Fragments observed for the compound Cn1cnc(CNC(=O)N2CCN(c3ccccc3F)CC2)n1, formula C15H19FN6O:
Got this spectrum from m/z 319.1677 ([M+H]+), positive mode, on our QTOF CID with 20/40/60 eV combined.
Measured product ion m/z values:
(91.0547, 4),(96.0562, 27),(122.0407, 4),(138.0720, 33),(139.0621, 23),(165.0831, 3),(181.1144, 100),(207.0932, 11)
CCS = 178.1
